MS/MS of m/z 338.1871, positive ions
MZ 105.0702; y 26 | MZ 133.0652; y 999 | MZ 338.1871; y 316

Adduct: [M+H]+
Formula: C20H23N3O2
Fragments: 133.0652 C9H9O+
Smiles: Cc1cccc(C(=O)N2CCC(C(=O)Nc3cccnc3)CC2)c1C
Instrument: Bruker timsTOF Pro 2
Collision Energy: 20 eV
Ccs: 183.2
